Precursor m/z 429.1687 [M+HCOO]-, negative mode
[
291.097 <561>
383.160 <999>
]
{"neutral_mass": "384.1699", "formula": "C22H20N6O", "smiles": "c1ccc(CC(=O)Nc2ccc(Nc3cc(-n4ccnc4)nc(C)n3)cc2)cc1", "instrument": "Orbitrap ID-X", "collision_energy": "merged NCE 20/30/60"}
